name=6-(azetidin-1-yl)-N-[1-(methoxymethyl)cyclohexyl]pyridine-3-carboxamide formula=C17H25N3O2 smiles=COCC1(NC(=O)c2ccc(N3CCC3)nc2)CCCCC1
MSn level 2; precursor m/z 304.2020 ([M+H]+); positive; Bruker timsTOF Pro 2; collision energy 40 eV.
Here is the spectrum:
304.2034 0.068 C17H26N3O2+
276.1716 0.149 C15H22N3O2+
178.0983 0.258 C9H12N3O+
161.0716 0.021 C9H9N2O+
150.0669 1.000 C7H8N3O+
135.0923 0.026 C8H11N2+
133.0402 0.083 C7H5N2O+
121.0400 0.060 C6H5N2O+
Ion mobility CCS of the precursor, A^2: 182.8
